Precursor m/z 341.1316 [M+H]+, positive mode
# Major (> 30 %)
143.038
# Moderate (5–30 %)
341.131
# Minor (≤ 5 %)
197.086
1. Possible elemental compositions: C11H21F5N2O2S (-0.2 ppm), C14H21ClN6S (+1.9 ppm), C11H21FN4O5S (+7.8 ppm); 70 CHNOPSFCl formulas within 10 ppm
2. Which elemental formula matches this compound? C14H21ClN6S
3. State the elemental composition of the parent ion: C14H22ClN6S+
4. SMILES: s1nc(CC)nc1N1CCN(Cc2c(Cl)c(C)nn2C)CC1
5. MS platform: Bruker timsTOF Pro 2
6. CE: 20 eV
7. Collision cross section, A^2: 185.8
